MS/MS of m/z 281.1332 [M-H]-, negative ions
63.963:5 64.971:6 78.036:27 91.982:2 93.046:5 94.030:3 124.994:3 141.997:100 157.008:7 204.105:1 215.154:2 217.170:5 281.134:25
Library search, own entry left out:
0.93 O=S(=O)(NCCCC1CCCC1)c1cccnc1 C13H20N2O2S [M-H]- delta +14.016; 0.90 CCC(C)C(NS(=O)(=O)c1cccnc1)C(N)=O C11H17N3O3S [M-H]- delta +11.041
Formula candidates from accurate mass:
C14H22N2O2S (+1.0 ppm), C22H18 (-1.3 ppm), C11H21ClF2N4 (-6.4 ppm), C10H22N2O7 (-7.9 ppm); 23 CHNOPSFCl formulas within 10 ppm
Elemental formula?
C14H22N2O2S
Assigned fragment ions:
157.008 C5H5N2O2S-, 141.997 C5H4NO2S-, 124.994 C5H3NOS-, 78.036 C5H4N-, 64.971 HO2S-, 63.963 O2S-
Detected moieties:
sulfonamide; pyridine; long alkyl chain
Structure, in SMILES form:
O=S(=O)(NCC1CCCCCCC1)c1cccnc1
Instrument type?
Bruker timsTOF Pro 2
Which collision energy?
40 eV
Collision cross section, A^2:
170.4
